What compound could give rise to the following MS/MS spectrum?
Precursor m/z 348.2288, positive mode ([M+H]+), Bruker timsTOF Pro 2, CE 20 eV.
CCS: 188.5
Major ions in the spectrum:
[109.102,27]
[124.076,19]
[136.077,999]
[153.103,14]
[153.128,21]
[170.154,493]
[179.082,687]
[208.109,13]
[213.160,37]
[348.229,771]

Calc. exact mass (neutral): 347.2209. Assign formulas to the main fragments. 213.160 C11H21N2O2+; 179.082 C9H11N2O2+; 170.154 C10H20NO+; 136.077 C8H10NO+. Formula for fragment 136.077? C8H10NO+. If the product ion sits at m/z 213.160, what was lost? C8H9NO. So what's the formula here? C19H29N3O3. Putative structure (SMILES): Cc1ccc(CNC(=O)N2CC3(CCOCC3)C2C(C)C)c(=O)n1C.
